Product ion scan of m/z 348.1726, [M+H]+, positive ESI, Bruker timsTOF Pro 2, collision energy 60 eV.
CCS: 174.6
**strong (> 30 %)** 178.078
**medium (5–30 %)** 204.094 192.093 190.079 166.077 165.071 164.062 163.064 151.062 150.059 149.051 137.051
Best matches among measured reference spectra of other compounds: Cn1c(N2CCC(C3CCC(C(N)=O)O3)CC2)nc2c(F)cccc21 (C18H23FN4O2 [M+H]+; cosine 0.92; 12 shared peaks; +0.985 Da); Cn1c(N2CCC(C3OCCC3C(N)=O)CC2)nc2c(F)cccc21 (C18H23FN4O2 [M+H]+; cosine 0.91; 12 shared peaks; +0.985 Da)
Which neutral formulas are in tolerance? C18H22FN3O3 (+2.3 ppm), C10H26FN5O5S (+4.2 ppm), C26H21N (-6.0 ppm), C12H27ClFN3O5 (+8.6 ppm), C16H30NO3PS (-8.9 ppm); 51 CHNOPSFCl formulas within 10 ppm
Identify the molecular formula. C18H22FN3O3
Functional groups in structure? carboxylic acid, benzene ring, piperidine, imidazole, aryl fluoride
Top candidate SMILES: Cn1c(N2CCC(C3CCC(C(=O)O)O3)CC2)nc2c(F)cccc21
Compound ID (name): (2R,5S)-5-[1-(4-fluoro-1-methyl-1H-1,3-benzodiazol-2-yl)piperidin-4-yl]oxolane-2-carboxylic acid
